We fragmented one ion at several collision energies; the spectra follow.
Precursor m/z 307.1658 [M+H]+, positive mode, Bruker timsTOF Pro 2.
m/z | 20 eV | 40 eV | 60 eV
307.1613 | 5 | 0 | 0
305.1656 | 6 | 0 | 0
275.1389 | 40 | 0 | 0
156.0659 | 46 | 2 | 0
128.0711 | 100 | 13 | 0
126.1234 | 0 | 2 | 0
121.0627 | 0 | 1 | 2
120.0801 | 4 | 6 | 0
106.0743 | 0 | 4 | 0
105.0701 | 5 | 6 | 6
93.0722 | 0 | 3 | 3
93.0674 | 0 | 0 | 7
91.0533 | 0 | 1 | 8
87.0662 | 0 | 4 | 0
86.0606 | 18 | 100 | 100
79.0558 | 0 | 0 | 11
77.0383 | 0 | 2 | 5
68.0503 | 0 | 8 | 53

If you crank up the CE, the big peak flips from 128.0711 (C6H10NO2+) to 86.0606 (C4H8NO+).
Fragments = 275.1389 C15H19N2O3+, 156.0659 C7H10NO3+, 128.0711 C6H10NO2+, 86.0606 C4H8NO+, 79.0558 C6H7+, 68.0503 C4H6N+
Formula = C16H22N2O4
Smiles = OC1CC(C(=O)NCc2ccccc2COC)N(C(C)=O)C1
